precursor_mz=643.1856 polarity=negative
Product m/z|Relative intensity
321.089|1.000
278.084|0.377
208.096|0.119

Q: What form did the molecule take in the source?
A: [2M-H]-
Q: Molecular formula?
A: C13H17F3N2O2S
Q: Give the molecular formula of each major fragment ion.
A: 321.089 C13H16F3N2O2S-, 208.096 C9H13F3NO-
Q: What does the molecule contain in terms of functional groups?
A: amide, thiazole, trifluoromethyl
Q: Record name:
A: N-[(2-oxo-2,3-dihydro-1,3-thiazol-4-yl)methyl]-2-[4-(trifluoromethyl)cyclohexyl]acetamide
Q: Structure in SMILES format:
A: O=C(CC1CCC(C(F)(F)F)CC1)NCc1csc(=O)[nH]1
Q: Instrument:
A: Bruker timsTOF Pro 2
Q: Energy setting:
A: 40 eV
Q: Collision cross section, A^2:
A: 237.1
